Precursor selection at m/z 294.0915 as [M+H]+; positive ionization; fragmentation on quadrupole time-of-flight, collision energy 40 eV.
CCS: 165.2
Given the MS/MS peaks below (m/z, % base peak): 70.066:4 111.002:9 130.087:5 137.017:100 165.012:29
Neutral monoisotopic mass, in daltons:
293.0834
What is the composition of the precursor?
C13H16N3O3S+
Diagnostic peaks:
70.066 = pyrrolinium (proline/pyrrolidine immonium)
Provide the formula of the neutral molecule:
C13H15N3O3S
Rings/DBs:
8
Substructures:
ester; amide; methoxy; pyrrolidine; imidazole; thiazole
Enter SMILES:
COC(=O)C1CCCN1C(=O)Cc1cn2ccsc2n1
